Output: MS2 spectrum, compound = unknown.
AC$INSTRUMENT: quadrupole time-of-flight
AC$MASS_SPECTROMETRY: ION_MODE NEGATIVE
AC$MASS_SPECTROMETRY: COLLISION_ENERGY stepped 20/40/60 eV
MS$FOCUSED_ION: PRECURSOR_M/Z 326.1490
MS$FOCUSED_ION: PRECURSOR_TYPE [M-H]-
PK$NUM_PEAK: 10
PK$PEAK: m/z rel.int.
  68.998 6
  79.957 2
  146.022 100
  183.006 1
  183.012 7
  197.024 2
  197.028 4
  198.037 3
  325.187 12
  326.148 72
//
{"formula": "C16H20F3N3O", "smiles": "O=C(NC1CCN(CC2CC2)CC1)c1ccc(C(F)(F)F)nc1"}
